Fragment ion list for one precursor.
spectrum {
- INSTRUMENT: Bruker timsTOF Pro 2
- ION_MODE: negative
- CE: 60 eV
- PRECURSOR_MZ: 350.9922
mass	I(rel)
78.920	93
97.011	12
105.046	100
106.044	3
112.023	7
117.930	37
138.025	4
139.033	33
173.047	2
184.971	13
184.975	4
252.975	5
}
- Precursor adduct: [M-H]-
- Product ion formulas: 184.971 C6H6BrN2-, 139.033 C6H7N2S-, 138.025 C6H6N2S-, 112.023 C5H6NS-, 105.046 C6H5N2-, 78.920 Br-
- Fragment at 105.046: C6H5N2-
- Empirical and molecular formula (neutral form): C13H13BrN4OS
- State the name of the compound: 4-bromo-N-{4H,5H,6H-cyclopenta[d][1,3]thiazol-2-yl}-3-cyclopropyl-1H-pyrazole-5-carboxamide
- Inferred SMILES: O=C(Nc1nc2c(s1)CCC2)c1[nH]nc(C2CC2)c1Br
